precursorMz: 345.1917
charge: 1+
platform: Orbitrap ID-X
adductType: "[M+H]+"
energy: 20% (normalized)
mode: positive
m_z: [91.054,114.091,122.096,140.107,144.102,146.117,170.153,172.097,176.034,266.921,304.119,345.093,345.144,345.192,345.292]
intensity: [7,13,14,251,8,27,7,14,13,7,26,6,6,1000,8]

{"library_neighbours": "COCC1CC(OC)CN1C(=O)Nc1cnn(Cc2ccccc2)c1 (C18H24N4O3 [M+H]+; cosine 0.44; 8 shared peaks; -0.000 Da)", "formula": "C18H24N4O3", "smiles": "N1C(=O)NC(=O)C1(C)c1cccc(NC(=O)CCC2CCNCC2)c1"}
